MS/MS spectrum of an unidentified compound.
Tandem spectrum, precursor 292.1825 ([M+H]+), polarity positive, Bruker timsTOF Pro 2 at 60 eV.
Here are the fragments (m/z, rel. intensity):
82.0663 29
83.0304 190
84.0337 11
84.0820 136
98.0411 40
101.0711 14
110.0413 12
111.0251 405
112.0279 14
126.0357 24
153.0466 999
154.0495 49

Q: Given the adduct [M+H]+, what is the neutral mass? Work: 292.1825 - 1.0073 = 291.1752 Da.
Of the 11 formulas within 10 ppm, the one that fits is C16H22FN3O (+1.8 ppm, RDBE 7).
Observed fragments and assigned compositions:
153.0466 C7H6FN2O+, loss of C9H17N
84.0820 C5H10N+, loss of C11H13FN2O; tetrahydropyridinium (piperidine type)
Product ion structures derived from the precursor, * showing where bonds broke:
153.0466 *Nc1nc2cc(F)ccc2o1
Pretty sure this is o1c(NC2CCN(C(C)(C)C)CC2)nc2cc(F)ccc12 - formula checks out as C16H22FN3O.
